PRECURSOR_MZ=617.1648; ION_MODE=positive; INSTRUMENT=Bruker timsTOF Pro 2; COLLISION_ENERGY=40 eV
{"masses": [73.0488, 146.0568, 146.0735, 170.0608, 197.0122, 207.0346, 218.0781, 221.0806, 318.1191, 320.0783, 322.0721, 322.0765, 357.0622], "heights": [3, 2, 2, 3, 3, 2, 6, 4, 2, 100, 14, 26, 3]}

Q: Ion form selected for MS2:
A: [2M+Na]+
Q: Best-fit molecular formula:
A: C13H16ClN3O3
Q: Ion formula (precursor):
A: C26H32Cl2N6NaO6+
Q: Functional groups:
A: carboxylic acid, amide, pyrrolidine, pyrazole, aryl chloride
Q: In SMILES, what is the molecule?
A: O=C(O)C1CC2CCC1N2C(=O)CCn1cc(Cl)cn1
Q: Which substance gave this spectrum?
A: 7-[3-(4-chloro-1H-pyrazol-1-yl)propanoyl]-7-azabicyclo[2.2.1]heptane-2-carboxylic acid
